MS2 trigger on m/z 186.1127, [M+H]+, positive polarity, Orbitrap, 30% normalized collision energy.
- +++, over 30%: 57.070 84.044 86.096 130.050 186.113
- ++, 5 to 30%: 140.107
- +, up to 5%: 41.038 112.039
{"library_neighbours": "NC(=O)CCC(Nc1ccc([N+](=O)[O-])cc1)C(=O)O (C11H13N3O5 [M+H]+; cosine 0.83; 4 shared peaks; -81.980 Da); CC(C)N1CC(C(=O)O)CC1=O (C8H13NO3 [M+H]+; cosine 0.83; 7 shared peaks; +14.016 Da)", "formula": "C9H15NO3", "fragments": "140.107 C8H14NO+, 130.050 C5H8NO3+, 112.039 C5H6NO2+, 86.096 C5H12N+, 84.044 C4H6NO+, 57.070 C4H9+, 41.038 C3H5+", "diagnostic_ions": "57.070 = butyl cation", "rdbe": "3", "groups": "carboxylic acid; lactam", "smiles": "CC(C)CN1CC(C(=O)O)CC1=O"}
